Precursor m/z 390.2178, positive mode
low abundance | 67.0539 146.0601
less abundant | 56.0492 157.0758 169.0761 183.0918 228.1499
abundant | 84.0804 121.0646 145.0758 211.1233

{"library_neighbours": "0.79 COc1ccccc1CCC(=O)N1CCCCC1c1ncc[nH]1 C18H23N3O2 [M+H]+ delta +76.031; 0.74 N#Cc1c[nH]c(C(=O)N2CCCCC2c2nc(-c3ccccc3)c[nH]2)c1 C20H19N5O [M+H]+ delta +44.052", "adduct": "[M+H]+", "neutral_mass": "389.2103", "candidate_formulas": "C24H27N3O2 (+0.5 ppm), C13H32FN5O5S (-0.8 ppm), C19H28ClN7 (+2.7 ppm), C19H27F4N3O (+3.8 ppm), C10H32N9O3PS (+4.8 ppm); 33 CHNOPSFCl formulas within 5 ppm", "formula": "C24H27N3O2", "name": "R-IMPP", "smiles": "COc1ccc(CCC(=O)N(c2nccc3ccccc23)C2CCCNC2)cc1", "instrument": "Orbitrap ID-X", "collision_energy": "60% (normalized)"}
